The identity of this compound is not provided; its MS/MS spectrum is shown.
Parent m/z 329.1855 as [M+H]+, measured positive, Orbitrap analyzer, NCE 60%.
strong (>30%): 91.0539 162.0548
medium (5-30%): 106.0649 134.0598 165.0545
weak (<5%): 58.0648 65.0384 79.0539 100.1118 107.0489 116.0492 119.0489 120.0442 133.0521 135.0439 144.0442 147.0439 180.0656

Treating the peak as [M+H]+ leaves a neutral of 329.1855 - 1.0073 = 328.1782 Da.
19 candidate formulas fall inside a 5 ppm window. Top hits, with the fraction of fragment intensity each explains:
C19H24N2O3 -1.4 ppm, 100%
C13H25N6O2P +1.7 ppm, 94%
C12H21FN8O2 +3.3 ppm, 94%
C16H25FN2O4 -4.9 ppm, 79%
In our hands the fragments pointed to C19H24N2O3: -1.4 ppm, RDBE 9.
Formulas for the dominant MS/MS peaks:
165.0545 C9H9O3+, loss of C10H16N2
162.0548 C9H8NO2+, loss of C10H17NO
144.0442 C9H6NO+, loss of C10H19NO2
134.0598 C8H8NO+, loss of C11H17NO2
107.0489 C7H7O+, loss of C12H18N2O2
106.0649 C7H8N+, loss of C12H17NO3
91.0539 C7H7+, loss of C12H18N2O3; benzyl/tropylium
79.0539 C6H7+, loss of C13H18N2O3
58.0648 C3H8N+, loss of C16H17NO3
For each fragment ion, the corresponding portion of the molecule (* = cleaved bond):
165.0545 *CC(O)c1ccc(O)c(C(*)=O)c1
91.0539 *Cc1ccccc1
79.0539 *c1ccccc1
So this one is labetalol, C19H24N2O3, with SMILES CC(CCc1ccccc1)NCC(O)c1ccc(O)c(C(N)=O)c1.
So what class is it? Benzenoids > Benzene and substituted derivatives > Benzoic acids and derivatives
